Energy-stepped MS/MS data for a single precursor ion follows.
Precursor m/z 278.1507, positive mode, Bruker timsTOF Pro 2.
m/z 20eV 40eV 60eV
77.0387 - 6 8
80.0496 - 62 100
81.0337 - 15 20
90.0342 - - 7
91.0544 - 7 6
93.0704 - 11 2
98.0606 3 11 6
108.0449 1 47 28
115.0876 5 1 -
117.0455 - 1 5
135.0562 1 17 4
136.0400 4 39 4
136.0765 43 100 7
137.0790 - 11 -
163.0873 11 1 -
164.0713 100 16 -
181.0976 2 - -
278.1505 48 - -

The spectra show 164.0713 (C9H10NO2+) as the strongest signal at low energy, with 80.0496 (C5H6N+) taking its place at high energy.
Ion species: [M+H]+. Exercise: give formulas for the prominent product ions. 164.0713 C9H10NO2+, 163.0873 C9H11N2O+, 136.0765 C8H10NO+, 136.0400 C7H6NO2+, 135.0562 C7H7N2O+, 108.0449 C6H6NO+, 98.0606 C5H8NO+, 81.0337 C5H5O+. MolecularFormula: C14H19N3O3. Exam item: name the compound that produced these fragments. 2-(6-ethoxypyridin-2-yl)-N-(3-methyl-2-oxopyrrolidin-3-yl)acetamide. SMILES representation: CCOc1cccc(CC(=O)NC2(C)CCNC2=O)n1.
